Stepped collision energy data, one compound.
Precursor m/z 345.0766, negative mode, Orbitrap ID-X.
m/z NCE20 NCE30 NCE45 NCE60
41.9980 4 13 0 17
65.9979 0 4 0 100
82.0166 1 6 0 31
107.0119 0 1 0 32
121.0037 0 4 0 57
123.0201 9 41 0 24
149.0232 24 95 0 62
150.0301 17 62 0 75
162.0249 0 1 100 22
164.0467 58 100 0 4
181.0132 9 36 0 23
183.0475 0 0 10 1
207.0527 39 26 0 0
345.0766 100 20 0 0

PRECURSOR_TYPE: [M-H]-
Product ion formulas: 207.0527 C8H7N4O3-, 164.0467 C7H6N3O2-, 150.0301 C6H4N3O2-, 121.0037 C5HN2O2-, 41.9980 CNO-
Deduce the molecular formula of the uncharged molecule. C16H15ClN4O3
Top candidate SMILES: n1cn(CC(=O)NCCc2ccccc2Cl)c(=O)c2c(C)noc12
Substance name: N-[2-(2-CHLOROPHENYL)ETHYL]-2-{3-METHYL-4-OXO-4H,5H-[1,2]OXAZOLO[5,4-D]PYRIMIDIN-5-YL}ACETAMIDE
